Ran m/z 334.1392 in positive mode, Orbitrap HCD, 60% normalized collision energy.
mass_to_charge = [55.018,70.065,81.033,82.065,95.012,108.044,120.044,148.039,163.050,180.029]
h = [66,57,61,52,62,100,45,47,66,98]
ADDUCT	[M+H]+
FORMULA	C16H19N3O5
SMILES	COC(=O)N1CCC(CNC(=O)c2cc(-c3ccco3)on2)CC1
